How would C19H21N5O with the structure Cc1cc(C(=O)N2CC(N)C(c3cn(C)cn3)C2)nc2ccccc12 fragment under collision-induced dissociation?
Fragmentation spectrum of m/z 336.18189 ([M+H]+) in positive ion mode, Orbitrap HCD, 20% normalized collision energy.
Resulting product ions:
109.07598 36 C6H9N2+
121.07606 40 C7H9N2+
150.10253 148 C8H12N3+
210.10255 93 C13H12N3+
318.17136 22 C19H20N5+
319.15512 55 C19H19N4O+
336.18139 999 C19H22N5O+
